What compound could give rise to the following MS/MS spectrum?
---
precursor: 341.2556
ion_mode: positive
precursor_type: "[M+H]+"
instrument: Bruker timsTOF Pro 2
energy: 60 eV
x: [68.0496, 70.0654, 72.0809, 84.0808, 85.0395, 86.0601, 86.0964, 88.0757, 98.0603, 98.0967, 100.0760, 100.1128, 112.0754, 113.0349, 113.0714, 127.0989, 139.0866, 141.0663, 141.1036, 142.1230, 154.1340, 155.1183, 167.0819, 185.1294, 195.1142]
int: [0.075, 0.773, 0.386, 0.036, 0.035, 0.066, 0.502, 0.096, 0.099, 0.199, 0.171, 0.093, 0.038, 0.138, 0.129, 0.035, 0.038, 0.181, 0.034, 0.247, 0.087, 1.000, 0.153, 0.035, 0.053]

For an [M+H]+ ion, the uncharged species has mass 341.2556 - 1.0073 = 340.2483 Da.
There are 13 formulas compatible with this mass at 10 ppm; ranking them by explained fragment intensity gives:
C17H32N4O3 +2.6 ppm, 100%
C22H32N2O -9.2 ppm, 86%
C15H29FN8 -4.7 ppm, 85%
C10H32N10OS +0.6 ppm, 60%
C12H30F2N8O -8.1 ppm, 59%
The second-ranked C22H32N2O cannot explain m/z 141.0663, whereas C17H32N4O3 assigns it as C6H9N2O2+.
Final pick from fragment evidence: C17H32N4O3, at +2.6 ppm, RDBE 4.
Subformula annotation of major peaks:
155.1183 C8H15N2O+, loss of C9H18N2O2
142.1230 C8H16NO+, loss of C9H17N3O2
86.0964 C5H12N+, loss of C12H21N3O3
72.0809 C4H10N+, loss of C13H23N3O3
70.0654 C4H8N+, loss of C13H25N3O3
Fragment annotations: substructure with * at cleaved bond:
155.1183 *N1CCCN(CCC)C(=O)C1
142.1230 *C(C)C(C)N1CCOCC1
86.0964 *CCN(*)CCC
Verdict: N1(C(C)C(C)NC(=O)N2CCCN(CCC)C(=O)C2)CCOCC1 (formula C17H32N4O3).
